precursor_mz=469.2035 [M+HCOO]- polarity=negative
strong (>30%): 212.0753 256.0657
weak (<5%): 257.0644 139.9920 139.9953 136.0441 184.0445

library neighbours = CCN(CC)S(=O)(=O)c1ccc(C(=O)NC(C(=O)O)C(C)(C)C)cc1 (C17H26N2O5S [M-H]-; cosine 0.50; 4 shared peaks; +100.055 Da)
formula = C21H32N2O5S
smiles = CCN(CC)S(=O)(=O)c1ccc(C(=O)OCC(=O)NC2CCCC(C)C2C)cc1
name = [(2,3-dimethylcyclohexyl)carbamoyl]methyl 4-(diethylsulfamoyl)benzoate
instrument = Bruker timsTOF Pro 2
collision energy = 40 eV
ccs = 210.9
